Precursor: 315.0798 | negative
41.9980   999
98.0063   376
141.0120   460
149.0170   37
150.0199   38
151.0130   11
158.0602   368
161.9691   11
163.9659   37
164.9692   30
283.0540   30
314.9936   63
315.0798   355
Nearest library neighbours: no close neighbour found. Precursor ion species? [M-H]-. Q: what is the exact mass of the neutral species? 316.0882. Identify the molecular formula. C16H16N2O3S. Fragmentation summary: 283.0540 C15H11N2O2S-, 158.0602 C10H8NO-, 149.0170 C7H5N2S-, 141.0120 C5H5N2OS-, 98.0063 C4H4NS-, 41.9980 CNO-. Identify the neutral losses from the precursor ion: CH4O (methanol) to 283.0540. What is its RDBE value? 10. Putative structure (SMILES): c12ccccc1oc(C(CNC(=O)Nc1cccs1)OC)c2. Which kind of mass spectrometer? Orbitrap ID-X. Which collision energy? NCE 15.
